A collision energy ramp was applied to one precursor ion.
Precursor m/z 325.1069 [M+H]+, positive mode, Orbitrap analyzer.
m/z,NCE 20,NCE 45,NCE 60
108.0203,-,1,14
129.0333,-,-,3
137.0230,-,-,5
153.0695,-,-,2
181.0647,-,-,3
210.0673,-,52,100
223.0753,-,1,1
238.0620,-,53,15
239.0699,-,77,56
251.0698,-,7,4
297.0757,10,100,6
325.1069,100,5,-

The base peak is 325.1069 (C19H17O5+) when the collision energy is low and 210.0673 (C14H10O2+) when it is high.
FRAGMENTS	297.0757 C17H13O5+; 239.0699 C15H11O3+; 238.0620 C15H10O3+; 210.0673 C14H10O2+
FORMULA	C19H16O5
CLASS	Phenylpropanoids and polyketides > Flavonoids > Flavones
SMILES	CCOC(=O)COc1ccc2c(=O)cc(-c3ccccc3)oc2c1
NAME	Efloxate
